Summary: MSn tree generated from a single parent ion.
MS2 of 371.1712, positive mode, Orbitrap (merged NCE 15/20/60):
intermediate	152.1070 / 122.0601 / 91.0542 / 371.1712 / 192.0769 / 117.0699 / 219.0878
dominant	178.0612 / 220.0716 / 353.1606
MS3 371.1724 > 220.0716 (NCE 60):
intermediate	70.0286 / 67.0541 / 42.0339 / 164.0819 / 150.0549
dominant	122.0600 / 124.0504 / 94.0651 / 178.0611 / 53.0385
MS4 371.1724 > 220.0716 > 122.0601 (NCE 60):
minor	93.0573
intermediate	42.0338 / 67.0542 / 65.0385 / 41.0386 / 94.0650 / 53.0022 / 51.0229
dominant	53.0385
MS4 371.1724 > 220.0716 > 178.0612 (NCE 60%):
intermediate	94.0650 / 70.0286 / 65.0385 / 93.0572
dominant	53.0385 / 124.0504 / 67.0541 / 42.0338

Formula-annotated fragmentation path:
C19H23N4O4+ -(C9H13NO)-> C10H10N3O3+ -(C2H2O)-> C8H8N3O2+
{"adduct": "[M+H]+", "formula": "C19H22N4O4", "smiles": "Cc1[nH]c2cc(=O)[nH]n2c(=O)c1CCC(=O)NC(CO)Cc1ccccc1"}
